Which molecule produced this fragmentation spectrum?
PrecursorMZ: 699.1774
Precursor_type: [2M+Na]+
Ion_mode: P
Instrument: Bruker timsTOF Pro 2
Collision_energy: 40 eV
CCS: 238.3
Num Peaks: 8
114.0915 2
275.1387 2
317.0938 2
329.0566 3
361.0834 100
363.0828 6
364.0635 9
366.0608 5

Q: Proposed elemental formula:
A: C15H18N2O5S
Q: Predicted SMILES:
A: COCC1(C(=O)O)CCCN1S(=O)(=O)Cc1cccc(C#N)c1
Q: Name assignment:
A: 1-[(3-cyanophenyl)methanesulfonyl]-2-(methoxymethyl)pyrrolidine-2-carboxylic acid
